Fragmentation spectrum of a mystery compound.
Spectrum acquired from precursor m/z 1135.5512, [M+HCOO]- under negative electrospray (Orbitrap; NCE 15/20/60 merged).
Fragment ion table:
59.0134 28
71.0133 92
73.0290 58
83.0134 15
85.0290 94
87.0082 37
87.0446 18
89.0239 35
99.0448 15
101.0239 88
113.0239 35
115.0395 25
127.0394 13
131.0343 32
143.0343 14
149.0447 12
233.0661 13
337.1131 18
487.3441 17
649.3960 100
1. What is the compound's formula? C53H86O23
2. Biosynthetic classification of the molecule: Terpenoids / Triterpenoids / Oleanane triterpenoids
3. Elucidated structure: CC1OC(OC2C(OC(=O)C34CCC(C)(C)CC3C3=CCC5C6(C)CC(O)C(OC7OC(CO)C(O)C(O)C7O)C(C)(CO)C6CCC5(C)C3(C)CC4)OC(CO)C(O)C2O)C(O)C(O)C1OC1OCC(O)C(O)C1O
4. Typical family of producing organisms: Polygalaceae
